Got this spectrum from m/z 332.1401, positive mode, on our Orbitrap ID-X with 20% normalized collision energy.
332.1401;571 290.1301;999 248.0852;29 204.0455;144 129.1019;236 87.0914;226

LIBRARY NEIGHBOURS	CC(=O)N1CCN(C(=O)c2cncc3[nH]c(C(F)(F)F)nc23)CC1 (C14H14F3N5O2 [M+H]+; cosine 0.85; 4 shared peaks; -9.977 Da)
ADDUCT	[M+H]+
NEUTRAL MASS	331.1332
CANDIDATE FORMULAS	C17H18FN3O3 (-1.2 ppm), C20H17N3O2 (+2.3 ppm), C12H21F4N3OS (-4.0 ppm); 30 CHNOPSFCl formulas within 5 ppm
FORMULA	C17H18FN3O3
PRECURSOR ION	C17H19FN3O3+
FRAGMENTS	290.1301 C15H17FN3O2+, 204.0455 C11H7FNO2+, 129.1019 C6H13N2O+, 87.0914 C4H11N2+
SMILES	CC(=O)N1CCN(C(=O)Cc2cc(-c3ccc(F)cc3)on2)CC1
